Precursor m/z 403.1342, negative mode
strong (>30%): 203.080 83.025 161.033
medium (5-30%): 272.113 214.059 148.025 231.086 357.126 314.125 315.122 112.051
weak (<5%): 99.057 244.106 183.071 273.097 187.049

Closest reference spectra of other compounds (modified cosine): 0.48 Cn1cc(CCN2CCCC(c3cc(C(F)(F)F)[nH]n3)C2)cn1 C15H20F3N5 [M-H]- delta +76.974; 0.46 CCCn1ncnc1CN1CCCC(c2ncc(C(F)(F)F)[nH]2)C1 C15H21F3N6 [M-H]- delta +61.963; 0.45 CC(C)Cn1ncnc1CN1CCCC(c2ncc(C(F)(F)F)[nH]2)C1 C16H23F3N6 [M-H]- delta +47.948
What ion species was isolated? [M+HCOO]-
Q: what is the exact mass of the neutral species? 358.1365
Formulas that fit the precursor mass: C14H17F3N6O2 (-1.4 ppm), C15H21F2N4O2P (-2.9 ppm), C12H19FN8O2S (+6.8 ppm), C14H20F2N6OS (-7.6 ppm); 90 CHNOPSFCl formulas within 10 ppm
Proposed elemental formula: C14H17F3N6O2
Name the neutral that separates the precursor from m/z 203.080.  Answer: C6H8N4O4
Structure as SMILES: c12nc(C(F)(F)F)cn1CC(CNC(=O)NCc1noc(C)n1)CC2
Instrument: Bruker timsTOF Pro 2
Collision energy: 40 eV
CCS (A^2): 188.9
